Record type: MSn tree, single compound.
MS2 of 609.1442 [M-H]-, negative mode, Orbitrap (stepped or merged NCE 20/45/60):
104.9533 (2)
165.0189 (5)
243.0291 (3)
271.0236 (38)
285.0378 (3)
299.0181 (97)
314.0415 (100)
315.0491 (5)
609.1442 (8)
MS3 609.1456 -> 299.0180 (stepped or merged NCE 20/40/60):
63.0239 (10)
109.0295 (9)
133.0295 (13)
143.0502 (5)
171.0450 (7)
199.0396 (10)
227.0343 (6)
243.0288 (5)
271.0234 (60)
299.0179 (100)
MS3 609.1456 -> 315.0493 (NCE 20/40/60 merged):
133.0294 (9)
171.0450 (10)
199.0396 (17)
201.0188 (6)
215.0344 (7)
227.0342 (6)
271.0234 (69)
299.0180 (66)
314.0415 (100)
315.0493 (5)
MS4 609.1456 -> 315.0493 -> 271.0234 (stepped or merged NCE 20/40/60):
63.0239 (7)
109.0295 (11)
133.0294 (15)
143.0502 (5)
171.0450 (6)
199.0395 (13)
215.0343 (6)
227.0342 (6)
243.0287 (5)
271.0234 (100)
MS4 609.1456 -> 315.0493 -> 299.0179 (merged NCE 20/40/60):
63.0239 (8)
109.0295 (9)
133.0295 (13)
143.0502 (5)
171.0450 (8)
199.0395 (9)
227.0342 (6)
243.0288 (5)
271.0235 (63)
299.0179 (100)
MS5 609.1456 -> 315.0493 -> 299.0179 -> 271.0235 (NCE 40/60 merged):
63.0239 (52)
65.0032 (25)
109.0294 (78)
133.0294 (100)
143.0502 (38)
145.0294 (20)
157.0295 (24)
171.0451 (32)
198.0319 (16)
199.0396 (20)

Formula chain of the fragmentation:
C27H29O16- -(C12H22O9)-> C15H7O7-
C27H29O16- -(C11H18O9)-> C16H11O7- -(C2H4O)-> C14H7O6-
C27H29O16- -(C11H18O9)-> C16H11O7- -(CH4)-> C15H7O7- -(CO)-> C14H7O6-
1. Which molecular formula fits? C27H30O16
2. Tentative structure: OC1C(CO)OC(Oc2c(-c3ccc(O)c(O)c3)oc3cc(OC)cc(O)c3c2=O)C(OC2OCC(O)C(O)C2O)C1O
